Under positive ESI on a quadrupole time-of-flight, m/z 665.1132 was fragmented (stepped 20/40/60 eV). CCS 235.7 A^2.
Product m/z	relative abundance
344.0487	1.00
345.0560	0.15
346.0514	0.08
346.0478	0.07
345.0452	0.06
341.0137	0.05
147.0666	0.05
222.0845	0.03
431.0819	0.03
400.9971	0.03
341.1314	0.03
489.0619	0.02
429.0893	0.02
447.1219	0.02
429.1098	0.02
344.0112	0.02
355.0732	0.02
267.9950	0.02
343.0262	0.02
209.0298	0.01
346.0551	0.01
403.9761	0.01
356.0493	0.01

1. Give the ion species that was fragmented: [2M+Na]+
2. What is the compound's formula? C14H15N3O2S2
